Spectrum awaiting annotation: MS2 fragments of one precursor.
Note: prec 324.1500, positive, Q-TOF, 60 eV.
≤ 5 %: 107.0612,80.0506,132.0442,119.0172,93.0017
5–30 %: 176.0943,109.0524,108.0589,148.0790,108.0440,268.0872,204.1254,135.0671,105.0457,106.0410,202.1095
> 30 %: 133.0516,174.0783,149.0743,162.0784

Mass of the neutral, [M+H]+ basis: 324.1500 - 1.0073 = 323.1427 Da
36 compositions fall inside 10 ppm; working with C14H21N5O2S (+3.5 ppm; RDBE 7).
The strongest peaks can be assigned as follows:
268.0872 C10H14N5O2S+, loss of butene (C4H8)
204.1254 C10H14N5+, loss of C4H8O2S
202.1095 C10H12N5+, loss of C4H10O2S
176.0943 C8H10N5+, loss of C6H12O2S
174.0783 C8H8N5+, loss of C6H14O2S
162.0784 C7H8N5+, loss of C7H14O2S
135.0671 C6H7N4+, loss of C8H15NO2S
133.0516 C6H5N4+, loss of C8H17NO2S
119.0172 C4H7O2S+, loss of C10H15N5
The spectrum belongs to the C14H21N5O2S compound Cc1nc(N2CCS(=O)(=O)CC2)c2cnn(C(C)(C)C)c2n1.
